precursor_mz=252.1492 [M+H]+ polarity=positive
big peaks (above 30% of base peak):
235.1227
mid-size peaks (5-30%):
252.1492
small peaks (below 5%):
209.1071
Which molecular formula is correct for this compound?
C16H17N3
Peak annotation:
235.1227 C16H15N2+
Loss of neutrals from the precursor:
H3N (ammonia) to 235.1227
Compound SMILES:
Cc1cccc2nc(C(C)N)n(-c3ccccc3)c12
Identity:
(R)-1-(7-METHYL-1-PHENYL-1H-BENZO[D]IMIDAZOL-2-YL)ETHANAMINE
Instrument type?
Orbitrap ID-X
CE:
NCE 15
